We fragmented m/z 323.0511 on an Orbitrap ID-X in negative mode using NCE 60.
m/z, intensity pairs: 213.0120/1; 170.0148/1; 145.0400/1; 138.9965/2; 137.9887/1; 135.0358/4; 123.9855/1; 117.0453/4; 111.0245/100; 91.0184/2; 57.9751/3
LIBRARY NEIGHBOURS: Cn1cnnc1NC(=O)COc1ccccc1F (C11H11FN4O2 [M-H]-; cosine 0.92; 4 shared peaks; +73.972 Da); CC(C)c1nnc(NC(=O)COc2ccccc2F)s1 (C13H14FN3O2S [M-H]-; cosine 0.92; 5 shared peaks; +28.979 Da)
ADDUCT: [M-H]-
CANDIDATE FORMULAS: C9H16F3O7P (-0.6 ppm), C14H13FN2O4S (+1.1 ppm), C10H12N8OS2 (+2.6 ppm); 48 CHNOPSFCl formulas within 5 ppm
FORMULA: C14H13FN2O4S
SMILES: COC(=O)c1sc(NC(=O)COc2ccccc2F)nc1C
